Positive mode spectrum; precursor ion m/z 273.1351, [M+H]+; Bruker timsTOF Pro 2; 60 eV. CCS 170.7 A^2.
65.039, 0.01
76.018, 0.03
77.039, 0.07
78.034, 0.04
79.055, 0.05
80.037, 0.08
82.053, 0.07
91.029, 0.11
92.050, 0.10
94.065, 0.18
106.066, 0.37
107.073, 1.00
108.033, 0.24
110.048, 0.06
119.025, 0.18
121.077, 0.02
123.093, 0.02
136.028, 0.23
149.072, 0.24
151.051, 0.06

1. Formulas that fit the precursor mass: C9H19F3N4S (-1.6 ppm), C8H22Cl2N6 (-1.8 ppm), C14H16N4O2 (+1.8 ppm), C14H24OS2 (+3.6 ppm); 20 CHNOPSFCl formulas within 10 ppm
2. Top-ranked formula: C14H16N4O2
3. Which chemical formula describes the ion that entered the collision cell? C14H17N4O2+
4. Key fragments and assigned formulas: 149.072 C8H9N2O+, 136.028 C6H4N2O2+, 108.033 C5H4N2O+, 107.073 C7H9N+, 106.066 C7H8N+
5. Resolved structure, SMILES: COc1ccc(NC(=O)NCc2ccc(C)nc2)cn1
